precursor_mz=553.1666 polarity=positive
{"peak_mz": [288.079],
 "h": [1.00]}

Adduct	[2M+Na]+
Formula	C12H15N3O2S
Instrument	Bruker timsTOF Pro 2
Collision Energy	20 eV
Ccs	226.5
